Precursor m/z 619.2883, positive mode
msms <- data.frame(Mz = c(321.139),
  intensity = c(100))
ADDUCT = [2M+Na]+
FORMULA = C15H20F2N2O2
PRECURSOR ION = C30H40F4N4NaO4+
INSTRUMENT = Bruker timsTOF Pro 2
COLLISION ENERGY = 20 eV
CCS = 235.9
